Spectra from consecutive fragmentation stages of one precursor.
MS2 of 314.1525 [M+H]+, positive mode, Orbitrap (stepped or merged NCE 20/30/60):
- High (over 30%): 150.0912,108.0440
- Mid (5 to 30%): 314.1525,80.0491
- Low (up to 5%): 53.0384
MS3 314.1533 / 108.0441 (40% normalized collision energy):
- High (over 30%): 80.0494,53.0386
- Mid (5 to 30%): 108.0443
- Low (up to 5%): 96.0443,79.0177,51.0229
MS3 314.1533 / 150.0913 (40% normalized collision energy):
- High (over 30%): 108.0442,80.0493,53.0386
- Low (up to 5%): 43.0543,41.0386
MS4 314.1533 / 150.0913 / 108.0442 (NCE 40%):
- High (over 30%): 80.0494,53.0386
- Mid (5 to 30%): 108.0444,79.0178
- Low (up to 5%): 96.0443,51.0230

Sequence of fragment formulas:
C14H24N3O3S+, minus C8H18N2O2S gives C6H6NO+
C14H24N3O3S+, minus C5H12N2O2S gives C9H12NO+, minus C3H6 gives C6H6NO+
{"formula": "C14H23N3O3S", "name": "N-{1-[(6-PROPOXYPYRIDIN-3-YL)METHYL]PYRROLIDIN-3-YL}METHANESULFONAMIDE", "smiles": "CCCOc1ccc(CN2CCC(NS(C)(=O)=O)C2)cn1"}
